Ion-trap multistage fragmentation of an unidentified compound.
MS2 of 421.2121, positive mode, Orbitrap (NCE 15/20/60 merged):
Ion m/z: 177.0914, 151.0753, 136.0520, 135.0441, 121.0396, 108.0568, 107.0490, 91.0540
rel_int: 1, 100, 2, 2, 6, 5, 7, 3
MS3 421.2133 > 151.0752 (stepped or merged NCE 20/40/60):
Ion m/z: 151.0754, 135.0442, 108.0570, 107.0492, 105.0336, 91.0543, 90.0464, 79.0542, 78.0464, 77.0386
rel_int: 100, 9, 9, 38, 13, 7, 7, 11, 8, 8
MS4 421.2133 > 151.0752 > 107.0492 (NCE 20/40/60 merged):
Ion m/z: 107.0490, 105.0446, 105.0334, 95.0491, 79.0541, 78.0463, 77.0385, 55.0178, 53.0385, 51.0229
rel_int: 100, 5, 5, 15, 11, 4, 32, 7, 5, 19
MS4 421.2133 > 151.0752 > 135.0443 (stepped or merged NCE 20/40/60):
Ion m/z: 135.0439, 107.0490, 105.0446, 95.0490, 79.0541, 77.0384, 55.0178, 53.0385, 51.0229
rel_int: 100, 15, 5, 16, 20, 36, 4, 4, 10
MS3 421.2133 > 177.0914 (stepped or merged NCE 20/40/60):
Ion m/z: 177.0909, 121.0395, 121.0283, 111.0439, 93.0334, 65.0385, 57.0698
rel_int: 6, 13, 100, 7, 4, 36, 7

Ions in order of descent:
C25H29N2O4+ -(C16H18N2O2)-> C9H11O2+ -(C2H4O)-> C7H7O+
C25H29N2O4+ -(C16H18N2O2)-> C9H11O2+ -(CH4)-> C8H7O2+
C25H29N2O4+ -(C14H16N2O2)-> C11H13O2+
adduct: [M+H]+
formula: C25H28N2O4
smiles: O(CC(C)C)c1ccc(C(=O)N(Cc2ccc(OC)c(OC)c2)c2ccccn2)cc1
